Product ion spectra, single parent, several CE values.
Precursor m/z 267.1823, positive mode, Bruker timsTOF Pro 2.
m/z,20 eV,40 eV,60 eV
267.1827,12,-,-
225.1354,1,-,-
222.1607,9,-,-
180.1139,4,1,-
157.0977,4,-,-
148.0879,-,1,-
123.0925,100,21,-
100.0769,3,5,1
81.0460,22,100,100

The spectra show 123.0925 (C7H11N2+) as the strongest signal at low energy, with 81.0460 (C4H5N2+) taking its place at high energy.
1. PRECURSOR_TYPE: [M+H]+
2. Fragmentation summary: 123.0925 C7H11N2+; 81.0460 C4H5N2+
3. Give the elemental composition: C13H22N4O2
4. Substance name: (2S,4S)-4-methoxy-1-{[1-(propan-2-yl)-1H-pyrazol-5-yl]methyl}pyrrolidine-2-carboxamide
5. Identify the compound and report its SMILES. COC1CC(C(N)=O)N(Cc2ccnn2C(C)C)C1
